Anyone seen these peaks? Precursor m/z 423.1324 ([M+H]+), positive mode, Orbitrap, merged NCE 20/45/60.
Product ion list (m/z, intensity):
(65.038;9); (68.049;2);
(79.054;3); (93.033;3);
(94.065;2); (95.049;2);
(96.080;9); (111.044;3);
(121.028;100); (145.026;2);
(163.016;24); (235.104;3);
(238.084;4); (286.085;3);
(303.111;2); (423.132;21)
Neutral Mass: 422.1254
Precursor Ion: C21H19F4N2O3+
Formula: C21H18F4N2O3
Rdbe: 12
Smiles: O=C1NCC2(CCN(C(=O)C(F)(F)c3cc(F)cc(F)c3)CC2)Oc2ccccc21
